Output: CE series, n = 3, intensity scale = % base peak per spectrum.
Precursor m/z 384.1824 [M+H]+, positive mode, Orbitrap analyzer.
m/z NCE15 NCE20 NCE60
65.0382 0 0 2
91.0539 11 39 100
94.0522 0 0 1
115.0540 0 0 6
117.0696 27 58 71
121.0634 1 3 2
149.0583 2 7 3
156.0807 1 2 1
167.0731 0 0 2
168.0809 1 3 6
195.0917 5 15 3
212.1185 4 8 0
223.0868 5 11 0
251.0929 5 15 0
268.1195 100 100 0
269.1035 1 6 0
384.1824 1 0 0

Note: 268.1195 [C14H14N5O+] is the top peak at low CE, replaced by 91.0539 [C7H7+] once the energy is high.
{"fragments": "268.1195 C14H14N5O+; 251.0929 C14H11N4O+; 117.0696 C9H9+; 91.0539 C7H7+", "formula": "C23H21N5O", "smiles": "c1cccc2c1C(NC(=O)c1nnn(Cc3ccccc3)c1-n1cccc1)CC2"}
